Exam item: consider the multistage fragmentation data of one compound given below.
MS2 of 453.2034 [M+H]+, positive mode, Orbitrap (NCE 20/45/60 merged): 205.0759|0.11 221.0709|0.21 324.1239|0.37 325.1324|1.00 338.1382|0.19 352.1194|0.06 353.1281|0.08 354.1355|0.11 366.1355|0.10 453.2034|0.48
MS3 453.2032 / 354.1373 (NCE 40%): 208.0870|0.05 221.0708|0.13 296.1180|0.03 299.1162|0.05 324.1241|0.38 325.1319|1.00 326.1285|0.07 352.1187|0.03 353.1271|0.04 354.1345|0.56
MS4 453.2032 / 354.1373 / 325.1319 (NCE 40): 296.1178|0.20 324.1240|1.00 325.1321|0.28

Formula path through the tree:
C26H25N6O2+, minus C5H9NO gives C21H16N5O+, minus CHO gives C20H15N5+
FORMULA	C26H24N6O2
SMILES	CC(C)NC(=O)COc1cccc(-c2nc(Nc3ccc4[nH]ncc4c3)c3ccccc3n2)c1
